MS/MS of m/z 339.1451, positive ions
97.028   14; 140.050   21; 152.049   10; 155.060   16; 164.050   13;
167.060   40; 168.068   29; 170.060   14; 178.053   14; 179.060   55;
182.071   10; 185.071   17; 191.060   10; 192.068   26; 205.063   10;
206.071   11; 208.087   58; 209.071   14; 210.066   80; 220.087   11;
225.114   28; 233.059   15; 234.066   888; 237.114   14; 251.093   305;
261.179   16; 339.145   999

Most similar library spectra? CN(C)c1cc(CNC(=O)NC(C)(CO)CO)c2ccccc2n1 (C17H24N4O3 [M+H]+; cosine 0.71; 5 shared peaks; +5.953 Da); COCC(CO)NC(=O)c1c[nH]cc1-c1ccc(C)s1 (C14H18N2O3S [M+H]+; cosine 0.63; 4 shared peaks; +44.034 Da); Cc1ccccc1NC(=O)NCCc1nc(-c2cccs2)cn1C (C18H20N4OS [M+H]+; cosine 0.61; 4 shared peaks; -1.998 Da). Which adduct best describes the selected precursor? [M+H]+. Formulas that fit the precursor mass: C18H18N4O3 (-0.2 ppm), C16H20F2N4S (+0.4 ppm), C12H23ClF4N2O2 (-1.8 ppm), C13H18F4N4O2 (+3.7 ppm); 27 CHNOPSFCl formulas within 5 ppm. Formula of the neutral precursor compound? C18H18N4O3. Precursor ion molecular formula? C18H19N4O3+. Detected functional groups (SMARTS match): amide; alcohol; benzene ring; pyridine; pyrazole. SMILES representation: Cc1nn(-c2ccccc2)c2ncc(NC(=O)C3(O)CCOC3)cc12. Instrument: Orbitrap ID-X, MSn scans merged into one pseudo-MS2. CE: NCE 15/20/40/60 merged.
